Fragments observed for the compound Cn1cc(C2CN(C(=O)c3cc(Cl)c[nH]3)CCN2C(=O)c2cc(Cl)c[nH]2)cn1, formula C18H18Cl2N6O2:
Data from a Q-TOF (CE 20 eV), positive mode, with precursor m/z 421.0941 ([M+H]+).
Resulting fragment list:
109.040:3[C5H5N2O+] 167.130:4[C8H15N4+] 171.032:8[C7H8ClN2O+] 193.109:10[C9H13N4O+] 212.059:24[C9H11ClN3O+] 238.039:3[C10H9ClN3O2+] 276.100:3[C13H15ClN5+] 277.085:16[C13H14ClN4O+] 294.112:100[C13H17ClN5O+] 320.091:11[C14H15ClN5O2+] 339.041:7[C14H13Cl2N4O2+] 421.095:19[C18H19Cl2N6O2+]
CCS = 206.5
